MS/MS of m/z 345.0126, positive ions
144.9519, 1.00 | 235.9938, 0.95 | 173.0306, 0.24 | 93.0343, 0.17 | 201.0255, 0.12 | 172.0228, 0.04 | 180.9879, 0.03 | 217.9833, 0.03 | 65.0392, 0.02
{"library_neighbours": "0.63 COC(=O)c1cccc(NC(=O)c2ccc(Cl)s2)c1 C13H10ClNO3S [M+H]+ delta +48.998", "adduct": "[M+H]+", "neutral_mass": "344.0056", "formula": "C13H13ClN2O3S2", "fragments": "235.9938 C11H7ClNOS+, 172.0228 C10H6NS+", "smiles": "CN(C)S(=O)(=O)c1ccc(NC(=O)c2cc(Cl)cs2)cc1", "instrument": "Bruker timsTOF Pro 2", "collision_energy": "40 eV", "ccs": "182.5"}
